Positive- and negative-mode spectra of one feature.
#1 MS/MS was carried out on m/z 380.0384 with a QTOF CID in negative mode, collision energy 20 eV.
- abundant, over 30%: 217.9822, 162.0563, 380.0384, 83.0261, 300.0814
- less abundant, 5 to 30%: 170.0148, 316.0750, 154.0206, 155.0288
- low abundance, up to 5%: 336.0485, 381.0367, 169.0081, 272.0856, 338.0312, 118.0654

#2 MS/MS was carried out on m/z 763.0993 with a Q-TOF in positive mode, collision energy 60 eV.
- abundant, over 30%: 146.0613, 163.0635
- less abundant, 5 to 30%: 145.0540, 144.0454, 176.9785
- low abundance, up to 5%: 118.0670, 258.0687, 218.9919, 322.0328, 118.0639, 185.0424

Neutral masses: 381.0457 from 380.0384 as [M-H]-, 381.0460 from 763.0993 as [2M+H]+.
Q: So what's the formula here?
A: C15H15N3O5S2
Q: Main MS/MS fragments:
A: from the [2M+H]+ precursor, 176.9785 C4H5N2O2S2+; 146.0613 C9H8NO+; 144.0454 C9H6NO+
Q: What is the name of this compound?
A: 1-[(2-acetamido-4-methyl-1,3-thiazol-5-yl)sulfonyl]-2,3-dihydro-1H-indole-7-carboxylic acid
Q: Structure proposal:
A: CC(=O)Nc1nc(C)c(S(=O)(=O)N2CCc3cccc(C(=O)O)c32)s1
